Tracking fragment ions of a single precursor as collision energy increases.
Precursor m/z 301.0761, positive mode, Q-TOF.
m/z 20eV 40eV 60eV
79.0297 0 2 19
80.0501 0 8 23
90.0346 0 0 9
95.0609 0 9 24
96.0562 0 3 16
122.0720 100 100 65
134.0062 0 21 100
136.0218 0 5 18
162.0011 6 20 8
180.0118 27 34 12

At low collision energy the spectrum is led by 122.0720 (C6H8N3+); at high energy, 134.0062 (C7H4NS+) takes over.
Question: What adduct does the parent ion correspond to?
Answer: [M+H]+
Question: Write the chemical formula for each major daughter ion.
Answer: 180.0118 C8H6NO2S+, 162.0011 C8H4NOS+, 136.0218 C7H6NS+, 134.0062 C7H4NS+, 122.0720 C6H8N3+, 96.0562 C4H6N3+, 79.0297 C4H3N2+
Question: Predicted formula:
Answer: C14H12N4O2S
Question: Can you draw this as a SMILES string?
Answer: O=C(OCCNc1ncccn1)c1cnc2ccsc2c1
